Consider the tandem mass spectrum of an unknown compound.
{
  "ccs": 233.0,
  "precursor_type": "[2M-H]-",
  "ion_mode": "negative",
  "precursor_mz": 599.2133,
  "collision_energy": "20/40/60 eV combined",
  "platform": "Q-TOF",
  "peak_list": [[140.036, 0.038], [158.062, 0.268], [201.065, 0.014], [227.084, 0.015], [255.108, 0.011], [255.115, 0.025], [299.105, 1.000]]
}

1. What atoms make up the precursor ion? C32H31N4O8-
2. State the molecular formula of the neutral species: C16H16N2O4
3. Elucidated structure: Cc1c(C(=O)NC2CC(C(=O)O)C2)[nH]c(=O)c2ccccc12
